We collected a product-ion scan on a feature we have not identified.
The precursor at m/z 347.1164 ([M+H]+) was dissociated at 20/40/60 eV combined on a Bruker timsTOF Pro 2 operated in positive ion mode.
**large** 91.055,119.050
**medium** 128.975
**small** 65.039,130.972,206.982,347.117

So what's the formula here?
C18H19ClN2O3
Structure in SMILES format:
Cc1ccccc1C(=O)NC1CCN(C(=O)c2ccc(Cl)o2)CC1
